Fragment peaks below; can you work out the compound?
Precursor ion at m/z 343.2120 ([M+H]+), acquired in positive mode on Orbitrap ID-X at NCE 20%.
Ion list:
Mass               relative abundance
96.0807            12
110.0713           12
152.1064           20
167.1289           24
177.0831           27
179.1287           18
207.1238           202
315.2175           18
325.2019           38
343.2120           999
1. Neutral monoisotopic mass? 342.2056
2. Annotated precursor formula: C19H27N4O2+
3. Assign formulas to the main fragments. 325.2019 C19H25N4O+, 207.1238 C10H15N4O+
4. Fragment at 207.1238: C10H15N4O+
5. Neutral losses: H2O (water) to 325.2019
6. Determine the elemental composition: C19H26N4O2
7. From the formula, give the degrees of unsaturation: 9
8. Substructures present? amide; benzene ring; piperidine
9. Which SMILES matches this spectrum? CC(C)c1cccc(OCC(=O)N2CCC(c3nncn3C)CC2)c1
